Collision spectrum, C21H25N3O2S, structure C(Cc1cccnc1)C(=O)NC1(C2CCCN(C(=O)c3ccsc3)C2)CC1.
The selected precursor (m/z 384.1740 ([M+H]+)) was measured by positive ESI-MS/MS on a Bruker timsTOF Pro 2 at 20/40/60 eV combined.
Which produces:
"79.0542","2" (C6H7+);
"82.9951","5" (C4H3S+);
"95.0731","2" (C6H9N+);
"96.0811","2" (C6H10N+);
"98.0966","3" (C6H12N+);
"106.0654","10" (C7H8N+);
"107.0857","3" (C8H11+);
"110.9902","100" (C5H3OS+);
"122.0968","7" (C8H12N+);
"124.1125","29" (C8H14N+);
"133.0764","2" (C8H9N2+);
"134.0604","5" (C8H8NO+);
"234.0950","10" (C13H16NOS+);
"251.1216","5" (C13H19N2OS+);
"256.1812","5" (C16H22N3+);
"384.1745","99" (C21H26N3O2S+)
